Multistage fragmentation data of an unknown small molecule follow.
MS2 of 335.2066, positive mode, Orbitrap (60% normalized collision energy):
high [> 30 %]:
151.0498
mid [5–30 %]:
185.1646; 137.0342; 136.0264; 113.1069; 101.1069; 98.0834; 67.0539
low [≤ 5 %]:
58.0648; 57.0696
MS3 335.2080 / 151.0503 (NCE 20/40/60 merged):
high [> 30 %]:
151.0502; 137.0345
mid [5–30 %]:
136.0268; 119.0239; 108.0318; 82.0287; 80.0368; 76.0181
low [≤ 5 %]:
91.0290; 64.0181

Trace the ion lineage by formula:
C17H27N4O3+, minus C10H20N2O gives C7H7N2O2+
Adduct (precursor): [M+H]+
Elemental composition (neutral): C17H26N4O3
Structural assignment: COc1cc(NC(=O)N2CCN(C3CCOCC3)CC2C)ccn1
